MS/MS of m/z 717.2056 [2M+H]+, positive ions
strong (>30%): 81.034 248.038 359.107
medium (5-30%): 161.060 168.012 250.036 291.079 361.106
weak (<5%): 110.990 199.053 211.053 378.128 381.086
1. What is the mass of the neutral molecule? 358.0987
2. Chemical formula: C18H18N2O4S
3. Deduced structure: c1(CN(C)C(=O)c2ccc(C(=O)N(C)Cc3ccco3)s2)ccco1
4. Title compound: N2,N5-bis[(furan-2-yl)methyl]-N2,N5-dimethylthiophene-2,5-dicarboxamide
5. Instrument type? Bruker timsTOF Pro 2
6. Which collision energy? 20/40/60 eV combined
7. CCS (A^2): 261.2
